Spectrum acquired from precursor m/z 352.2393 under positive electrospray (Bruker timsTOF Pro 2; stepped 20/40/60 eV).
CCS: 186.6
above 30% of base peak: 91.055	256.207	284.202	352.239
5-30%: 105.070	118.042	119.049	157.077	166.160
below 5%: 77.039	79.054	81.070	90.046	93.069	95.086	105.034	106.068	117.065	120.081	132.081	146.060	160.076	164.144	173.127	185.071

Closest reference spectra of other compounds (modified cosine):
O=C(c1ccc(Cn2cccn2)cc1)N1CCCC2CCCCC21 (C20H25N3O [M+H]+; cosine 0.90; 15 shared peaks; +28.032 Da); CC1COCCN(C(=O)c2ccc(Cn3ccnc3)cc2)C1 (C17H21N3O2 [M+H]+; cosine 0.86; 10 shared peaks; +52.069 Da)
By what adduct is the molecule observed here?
[M+H]+
Suggest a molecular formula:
C22H29N3O
Which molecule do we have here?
5-methyl-2-{4-[(1H-pyrazol-1-yl)methyl]benzoyl}-2-azaspiro[5.5]undecane
Annotation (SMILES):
CC1CCN(C(=O)c2ccc(Cn3cccn3)cc2)CC12CCCCC2
